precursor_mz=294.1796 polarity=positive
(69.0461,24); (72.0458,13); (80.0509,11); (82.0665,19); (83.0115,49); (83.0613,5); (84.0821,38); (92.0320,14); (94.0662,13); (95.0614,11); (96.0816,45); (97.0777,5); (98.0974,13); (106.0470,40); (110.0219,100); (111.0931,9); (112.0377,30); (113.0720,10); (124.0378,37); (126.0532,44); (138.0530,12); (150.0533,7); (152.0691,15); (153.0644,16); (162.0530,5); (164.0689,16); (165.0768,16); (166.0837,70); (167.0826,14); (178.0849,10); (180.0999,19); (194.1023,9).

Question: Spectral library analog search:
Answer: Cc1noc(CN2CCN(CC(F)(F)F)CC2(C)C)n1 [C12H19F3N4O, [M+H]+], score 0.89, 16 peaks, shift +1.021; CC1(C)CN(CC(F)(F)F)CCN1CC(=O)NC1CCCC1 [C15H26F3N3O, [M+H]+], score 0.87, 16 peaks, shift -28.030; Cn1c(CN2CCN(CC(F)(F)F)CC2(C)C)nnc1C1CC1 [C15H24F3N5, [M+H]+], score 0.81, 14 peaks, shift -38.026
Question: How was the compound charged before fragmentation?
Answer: [M+H]+
Question: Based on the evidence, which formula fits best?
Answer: C13H22F3N3O
Question: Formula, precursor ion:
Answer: C13H23F3N3O+
Question: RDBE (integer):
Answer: 3
Question: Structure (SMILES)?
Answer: CC1(C)CN(CC(F)(F)F)CCN1CC(=O)NC1CC1
Question: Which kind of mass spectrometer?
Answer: Bruker timsTOF Pro 2
Question: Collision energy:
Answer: 60 eV
Question: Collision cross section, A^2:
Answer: 165.5
